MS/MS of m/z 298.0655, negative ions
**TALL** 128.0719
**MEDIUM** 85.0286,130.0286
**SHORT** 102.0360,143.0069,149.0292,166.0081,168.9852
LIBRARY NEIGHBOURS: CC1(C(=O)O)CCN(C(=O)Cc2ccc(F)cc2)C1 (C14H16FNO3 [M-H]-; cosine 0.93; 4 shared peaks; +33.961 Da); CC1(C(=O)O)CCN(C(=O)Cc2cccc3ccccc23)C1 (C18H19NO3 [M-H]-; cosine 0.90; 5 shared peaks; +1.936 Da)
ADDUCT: [M-H]-
FORMULA: C14H15ClFNO3
FRAGMENTS: 130.0286 C8H4NO-; 128.0719 C6H10NO2-; 85.0286 C4H5O2-
RDBE: 7
GROUPS: carboxylic acid, amide, benzene ring, pyrrolidine, aryl fluoride, aryl chloride
NAME: 1-[2-(2-chloro-6-fluorophenyl)acetyl]-3-methylpyrrolidine-3-carboxylic acid
SMILES: c1ccc(Cl)c(CC(=O)N2CCC(C)(C(=O)O)C2)c1F
INSTRUMENT: Bruker timsTOF Pro 2
COLLISION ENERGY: 60 eV
CCS: 172.4
